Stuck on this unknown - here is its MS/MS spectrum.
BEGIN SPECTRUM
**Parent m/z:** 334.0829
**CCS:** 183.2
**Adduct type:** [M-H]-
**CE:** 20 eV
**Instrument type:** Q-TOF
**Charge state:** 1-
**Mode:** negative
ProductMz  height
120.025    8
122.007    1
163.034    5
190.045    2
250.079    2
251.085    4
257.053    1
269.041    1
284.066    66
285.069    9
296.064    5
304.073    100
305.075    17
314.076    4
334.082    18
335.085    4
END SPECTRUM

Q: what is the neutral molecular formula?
C16H15F2N3OS
Output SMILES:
Cc1nc(NC(CO)c2ccc(F)cc2F)c2c(C)csc2n1
